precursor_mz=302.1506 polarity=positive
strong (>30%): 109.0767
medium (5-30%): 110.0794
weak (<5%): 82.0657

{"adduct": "[M+H]+", "candidate_formulas": "C9H25ClN5O2P (-0.4 ppm), C16H19N3O3 (+2.3 ppm), C12H23F3NO2P (+4.9 ppm), C11H25FNO5P (-7.0 ppm), C10H24ClN3O5 (+9.5 ppm); 30 CHNOPSFCl formulas within 10 ppm", "formula": "C16H19N3O3", "precursor_ion": "C16H20N3O3+", "fragments": "109.0767 C6H9N2+", "groups": "carboxylic acid, tertiary amine, benzene ring, pyrazole", "smiles": "Cc1cc(CN2CCOc3ccccc3C2C(=O)O)nn1C", "instrument": "Bruker timsTOF Pro 2", "collision_energy": "40 eV", "ccs": "169.0"}
